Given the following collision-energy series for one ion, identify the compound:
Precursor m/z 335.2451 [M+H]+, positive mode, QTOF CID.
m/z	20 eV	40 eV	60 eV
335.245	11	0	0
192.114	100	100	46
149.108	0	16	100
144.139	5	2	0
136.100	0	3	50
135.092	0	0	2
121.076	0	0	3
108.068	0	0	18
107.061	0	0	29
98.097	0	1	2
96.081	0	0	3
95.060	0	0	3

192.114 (C10H14N3O+) rules the low-energy spectrum, and 149.108 (C9H13N2+) rules the high-energy one.
1. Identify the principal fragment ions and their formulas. 192.114 C10H14N3O+; 149.108 C9H13N2+; 136.100 C8H12N2+; 108.068 C6H8N2+; 107.061 C6H7N2+
2. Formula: C18H30N4O2
3. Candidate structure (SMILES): CCOCC1CCCN(C(=O)NCCc2cn3c(n2)CCCC3)C1
